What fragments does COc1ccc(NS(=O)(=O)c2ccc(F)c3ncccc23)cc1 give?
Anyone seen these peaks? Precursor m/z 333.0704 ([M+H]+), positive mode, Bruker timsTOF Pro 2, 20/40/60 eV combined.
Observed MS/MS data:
major [> 30 %]: m/z 108.045 [C6H6NO+], 123.068 [C7H9NO+], 147.048, 333.071 [C16H14FN2O3S+]
moderate [5–30 %]: m/z 95.049 [C6H7O+], 122.060 [C7H8NO+], 127.042
minor [≤ 5 %]: m/z 80.050 [C5H6N+], 120.038, 195.015, 196.022
